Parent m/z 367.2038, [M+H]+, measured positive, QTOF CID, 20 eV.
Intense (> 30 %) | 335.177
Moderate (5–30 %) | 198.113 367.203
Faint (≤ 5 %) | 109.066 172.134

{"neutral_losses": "CH4O (methanol) to 335.177", "formula": "C19H27FN2O4", "smiles": "COC(CNC(=O)N1CCOCC2(CCOCC2)C1)c1ccc(F)cc1"}
